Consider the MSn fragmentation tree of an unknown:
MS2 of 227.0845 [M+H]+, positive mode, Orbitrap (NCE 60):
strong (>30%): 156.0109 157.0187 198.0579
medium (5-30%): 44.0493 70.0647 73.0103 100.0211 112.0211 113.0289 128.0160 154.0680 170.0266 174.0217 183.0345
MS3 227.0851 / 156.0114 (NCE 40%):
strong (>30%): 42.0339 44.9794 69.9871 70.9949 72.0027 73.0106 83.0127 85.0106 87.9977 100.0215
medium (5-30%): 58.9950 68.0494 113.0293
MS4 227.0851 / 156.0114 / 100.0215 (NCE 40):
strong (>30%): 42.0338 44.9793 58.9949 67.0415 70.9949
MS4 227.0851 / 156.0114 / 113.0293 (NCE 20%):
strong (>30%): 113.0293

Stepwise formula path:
C10H15N2O2S+, minus C4H9N gives C6H6NO2S+, minus C2O2 gives C4H6NS+
Molecular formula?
C10H14N2O2S
Deduced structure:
Cc1nc(C2CCCNC2)sc1C(=O)O
